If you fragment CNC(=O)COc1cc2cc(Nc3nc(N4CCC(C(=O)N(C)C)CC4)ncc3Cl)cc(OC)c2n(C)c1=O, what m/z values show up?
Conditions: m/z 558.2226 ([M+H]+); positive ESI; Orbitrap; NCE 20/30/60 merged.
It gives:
m_z = { 58.065,98.060,100.076,155.118,372.087,384.087,396.087,412.118,449.195,499.187,527.181,558.222 };
abundance = { 35,6,9,7,9,6,15,10,7,100,55,12 };
